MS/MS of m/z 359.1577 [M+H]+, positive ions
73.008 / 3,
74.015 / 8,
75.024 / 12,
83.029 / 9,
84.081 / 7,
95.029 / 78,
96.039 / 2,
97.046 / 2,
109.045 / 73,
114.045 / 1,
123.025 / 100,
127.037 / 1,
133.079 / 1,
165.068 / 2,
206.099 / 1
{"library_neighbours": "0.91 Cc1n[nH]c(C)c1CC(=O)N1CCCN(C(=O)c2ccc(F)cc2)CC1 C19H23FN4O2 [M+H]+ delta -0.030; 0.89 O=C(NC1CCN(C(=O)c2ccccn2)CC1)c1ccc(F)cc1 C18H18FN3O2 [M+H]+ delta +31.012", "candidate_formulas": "C16H32Cl2O2S (+1.2 ppm), C18H25F2O3P (-1.4 ppm), C11H22F3N6O2P (+2.9 ppm), C20H20F2N2O2 (+3.2 ppm), C12H25ClF2N6S (-3.8 ppm); 73 CHNOPSFCl formulas within 10 ppm", "formula": "C20H20F2N2O2", "rdbe": "11", "smiles": "O=C(NC1CCN(C(=O)Cc2cccc(F)c2)CC1)c1ccc(F)cc1", "instrument": "Bruker timsTOF Pro 2", "collision_energy": "60 eV", "ccs": "184.3"}
